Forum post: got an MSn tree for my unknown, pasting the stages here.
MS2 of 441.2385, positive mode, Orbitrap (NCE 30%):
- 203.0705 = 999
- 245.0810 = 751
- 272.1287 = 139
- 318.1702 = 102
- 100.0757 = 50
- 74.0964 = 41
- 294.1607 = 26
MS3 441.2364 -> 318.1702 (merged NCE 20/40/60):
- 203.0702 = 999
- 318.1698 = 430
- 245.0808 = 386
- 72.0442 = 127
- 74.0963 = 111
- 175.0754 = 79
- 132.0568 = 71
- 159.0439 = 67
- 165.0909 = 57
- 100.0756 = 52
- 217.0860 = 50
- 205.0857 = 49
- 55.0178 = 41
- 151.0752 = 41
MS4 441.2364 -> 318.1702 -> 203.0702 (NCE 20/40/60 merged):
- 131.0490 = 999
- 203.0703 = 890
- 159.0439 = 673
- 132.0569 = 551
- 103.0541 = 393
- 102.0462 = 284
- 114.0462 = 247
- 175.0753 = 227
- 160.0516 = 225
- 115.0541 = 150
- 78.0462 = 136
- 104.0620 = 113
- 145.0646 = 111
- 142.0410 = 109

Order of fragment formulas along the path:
C25H33N2O5+ -(C7H9NO)-> C18H24NO4+ -(C6H13NO)-> C12H11O3+
{"adduct": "[M+H]+", "formula": "C25H32N2O5", "smiles": "CCN(CC)C(=O)C1CCC(=O)N(c2ccc(OC)cc2)C1c1ccc(OC)c(OC)c1", "name": "2-(3,4-dimethoxyphenyl)-N,N-diethyl-1-(4-methoxyphenyl)-6-oxopiperidine-3-carboxamide"}
